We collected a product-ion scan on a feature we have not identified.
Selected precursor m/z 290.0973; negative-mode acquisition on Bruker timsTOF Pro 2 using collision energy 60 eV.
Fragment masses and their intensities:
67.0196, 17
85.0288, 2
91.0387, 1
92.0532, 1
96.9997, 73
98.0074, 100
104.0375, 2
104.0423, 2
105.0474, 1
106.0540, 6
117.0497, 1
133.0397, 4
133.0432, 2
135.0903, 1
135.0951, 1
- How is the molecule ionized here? [M-H]-
- What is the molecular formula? C14H17N3O2S
- Detected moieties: amide, thiophene, pyrazole
- Best-matching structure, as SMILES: CCn1cc(C2OCCC2C(=O)Nc2ccsc2)cn1
- State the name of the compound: (2S,3S)-2-(1-ethyl-1H-pyrazol-4-yl)-N-(thiophen-3-yl)oxolane-3-carboxamide
